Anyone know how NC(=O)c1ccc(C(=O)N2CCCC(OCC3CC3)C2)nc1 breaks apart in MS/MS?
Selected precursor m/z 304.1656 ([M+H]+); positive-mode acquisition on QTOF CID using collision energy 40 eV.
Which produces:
78.0338 14 C5H4N+, 84.0810 20 C5H10N+, 110.0604 4 C6H8NO+, 121.0402 100 C6H5N2O+, 123.0558 3 C6H7N2O+
149.0350 26 C7H5N2O2+, 178.0621 4 C8H8N3O2+, 232.1089 10 C12H14N3O2+
Collision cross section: 170.4
